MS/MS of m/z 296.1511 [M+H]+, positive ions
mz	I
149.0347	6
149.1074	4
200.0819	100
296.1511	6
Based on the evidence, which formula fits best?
C16H17N5O
Structure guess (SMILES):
Cc1n[nH]c(C)c1C1CCCN1C(=O)c1ccc(C#N)cn1
MS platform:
Orbitrap ID-X
Collision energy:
20% (normalized)
